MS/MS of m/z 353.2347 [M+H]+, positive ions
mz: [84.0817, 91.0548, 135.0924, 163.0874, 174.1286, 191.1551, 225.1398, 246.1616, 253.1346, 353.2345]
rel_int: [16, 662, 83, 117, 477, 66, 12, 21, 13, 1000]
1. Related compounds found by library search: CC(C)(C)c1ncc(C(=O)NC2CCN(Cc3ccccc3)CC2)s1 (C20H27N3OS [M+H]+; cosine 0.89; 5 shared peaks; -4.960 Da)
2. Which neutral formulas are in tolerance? C17H36O5S (-2.6 ppm), C21H28N4O (+3.2 ppm), C10H28N10O4 (-5.9 ppm), C16H28F4N4 (+6.9 ppm); 26 CHNOPSFCl formulas within 10 ppm
3. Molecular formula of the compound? C21H28N4O
4. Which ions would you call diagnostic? 91.0548 = benzyl/tropylium
5. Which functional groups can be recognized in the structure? amide; tertiary amine; benzene ring; piperidine; pyrazole
6. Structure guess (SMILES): O=C(Cc1n[nH]c2c1CCCC2)NC1CCCN(Cc2ccccc2)C1
7. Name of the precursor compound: N-(1-benzylpiperidin-3-yl)-2-(4,5,6,7-tetrahydro-1H-indazol-3-yl)acetamide
8. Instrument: Bruker timsTOF Pro 2
9. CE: 20/40/60 eV combined
10. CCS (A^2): 191.9
